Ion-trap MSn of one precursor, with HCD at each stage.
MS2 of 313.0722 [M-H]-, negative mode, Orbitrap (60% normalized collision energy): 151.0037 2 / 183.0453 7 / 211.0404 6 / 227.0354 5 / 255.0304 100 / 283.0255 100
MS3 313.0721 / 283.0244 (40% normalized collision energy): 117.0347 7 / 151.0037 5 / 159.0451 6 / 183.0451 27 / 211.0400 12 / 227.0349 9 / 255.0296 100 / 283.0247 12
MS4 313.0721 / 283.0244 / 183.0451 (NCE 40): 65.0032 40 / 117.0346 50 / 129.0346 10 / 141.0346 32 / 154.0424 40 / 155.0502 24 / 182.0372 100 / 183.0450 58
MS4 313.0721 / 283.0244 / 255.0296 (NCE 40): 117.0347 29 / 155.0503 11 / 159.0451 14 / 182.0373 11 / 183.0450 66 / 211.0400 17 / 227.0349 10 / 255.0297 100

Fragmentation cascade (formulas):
C17H13O6-, minus C2H6 gives C15H7O6-, minus CO gives C14H7O5-
FORMULA: C17H14O6
SMILES: O(C)c1c(-c2ccc(O)cc2)oc2cc(OC)cc(O)c2c1=O
NAME: Kumatakenin
